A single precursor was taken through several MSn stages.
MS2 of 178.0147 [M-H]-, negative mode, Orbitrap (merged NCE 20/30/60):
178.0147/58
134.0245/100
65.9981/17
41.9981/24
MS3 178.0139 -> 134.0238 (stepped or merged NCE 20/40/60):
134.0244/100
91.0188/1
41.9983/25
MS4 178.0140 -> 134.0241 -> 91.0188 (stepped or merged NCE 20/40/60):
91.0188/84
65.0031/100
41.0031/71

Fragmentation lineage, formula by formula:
C8H4NO4- -(CO2)-> C7H4NO2- -(CHNO)-> C6H3O-
{"formula": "C8H5NO4", "smiles": "OC(=O)c1ccc2[nH]c(=O)oc2c1"}
